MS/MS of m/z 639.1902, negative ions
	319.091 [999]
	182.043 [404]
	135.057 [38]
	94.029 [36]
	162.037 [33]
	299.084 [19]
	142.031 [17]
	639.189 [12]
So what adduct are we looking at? [2M-H]-
If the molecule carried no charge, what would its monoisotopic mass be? 320.0984
MolecularFormula: C13H15F3N2O4
Peak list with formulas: 319.091 C13H14F3N2O4-, 182.043 C6H7F3NO2-, 162.037 C6H6F2NO2-, 135.057 C7H7N2O-, 94.029 C5H4NO-
Suggested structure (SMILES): Cc1noc(C)c1CC(=O)N1CC(C(=O)O)C(C(F)(F)F)C1
What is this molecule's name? (3S,4S)-1-[2-(3,5-dimethyl-1,2-oxazol-4-yl)acetyl]-4-(trifluoromethyl)pyrrolidine-3-carboxylic acid
Which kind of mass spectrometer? Bruker timsTOF Pro 2
Collision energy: 20/40/60 eV combined
Collision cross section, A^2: 231.8
